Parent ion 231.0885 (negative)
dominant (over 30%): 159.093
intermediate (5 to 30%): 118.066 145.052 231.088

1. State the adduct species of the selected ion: [M-H]-
2. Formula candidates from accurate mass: C11H20OS2 (+0.9 ppm), C11H12N4O2 (-1.1 ppm), C8H16ClF3N2 (+1.6 ppm), C6H12F4N4O (+4.5 ppm), C10H16O6 (+4.7 ppm); 6 CHNOPSFCl formulas within 5 ppm
3. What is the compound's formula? C11H12N4O2
4. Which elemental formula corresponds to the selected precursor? C11H11N4O2-
5. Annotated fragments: 145.052 C7H5N4-
6. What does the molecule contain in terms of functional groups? carboxylic acid; pyridine
7. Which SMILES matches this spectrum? c1ccc(-c2cn(C(C)(C)C(=O)O)nn2)nc1
8. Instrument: Orbitrap ID-X
9. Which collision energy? 15% (normalized)
